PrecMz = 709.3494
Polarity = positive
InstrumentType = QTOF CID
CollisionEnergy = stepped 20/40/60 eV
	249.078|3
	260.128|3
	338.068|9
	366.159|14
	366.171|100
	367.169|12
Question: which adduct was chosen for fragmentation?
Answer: [2M+Na]+
Question: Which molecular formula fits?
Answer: C18H22FN5O
Question: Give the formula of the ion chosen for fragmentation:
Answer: C36H44F2N10NaO2+
Question: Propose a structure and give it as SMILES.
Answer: Cc1cc(C(=O)N2CCC(N(C)Cc3nccc(N)n3)C2)ccc1F
Question: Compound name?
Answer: 2-({[1-(4-fluoro-3-methylbenzoyl)pyrrolidin-3-yl](methyl)amino}methyl)pyrimidin-4-amine
